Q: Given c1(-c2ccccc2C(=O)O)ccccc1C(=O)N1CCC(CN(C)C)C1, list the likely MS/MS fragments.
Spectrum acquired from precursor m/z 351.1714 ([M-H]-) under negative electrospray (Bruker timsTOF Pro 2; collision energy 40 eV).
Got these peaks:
80.051,2 "C5H6N-";123.047,4 "C7H7O2-";144.044,4 "C9H6NO-";153.071,39 "C12H9-";179.050,100 "C13H7O-";180.058,38 "C13H8O-";181.065,98 "C13H9O-";220.078,3 "C15H10NO-";227.129,7;279.153,2 "C18H19N2O-"
